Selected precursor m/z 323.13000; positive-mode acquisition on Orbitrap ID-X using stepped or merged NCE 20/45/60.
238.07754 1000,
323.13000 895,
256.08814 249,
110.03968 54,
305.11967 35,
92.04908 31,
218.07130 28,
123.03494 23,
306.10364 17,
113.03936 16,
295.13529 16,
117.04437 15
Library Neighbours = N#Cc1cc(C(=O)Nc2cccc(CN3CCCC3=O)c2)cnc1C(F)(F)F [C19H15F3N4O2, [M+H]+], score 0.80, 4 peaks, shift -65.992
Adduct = [M+H]+
Candidate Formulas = C18H15FN4O (-0.8 ppm), C12H20ClF5N2 (-2.5 ppm), C13H24ClN2O3P (+4.4 ppm); 27 CHNOPSFCl formulas within 5 ppm
Formula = C18H15FN4O
Fragments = 305.11967 C18H14FN4+; 238.07754 C14H9FN3+; 110.03968 C6H5FN+; 92.04908 C6H6N+
Neutral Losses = H2O (water) to 305.11967
Smiles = O=C(NC1CC1)c1nc(Nc2ccc(F)cc2)c2ccccc2n1
Name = N-cyclopropyl-4-[(4-fluorophenyl)amino]quinazoline-2-carboxamide
